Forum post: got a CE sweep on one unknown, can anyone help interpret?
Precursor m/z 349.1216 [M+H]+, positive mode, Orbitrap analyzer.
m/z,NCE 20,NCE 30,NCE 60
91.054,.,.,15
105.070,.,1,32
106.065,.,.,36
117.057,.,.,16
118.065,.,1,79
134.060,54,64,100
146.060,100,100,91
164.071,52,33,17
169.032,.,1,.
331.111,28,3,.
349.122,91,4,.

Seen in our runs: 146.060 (C9H8NO+) tops the low-energy scan, 134.060 (C8H8NO+) tops the high-energy scan.
Elemental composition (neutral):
C17H20N2O4S
SMILES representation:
Cc1ccc(C)c(S(=O)(=O)NCC(Cc2ccccn2)C(=O)O)c1
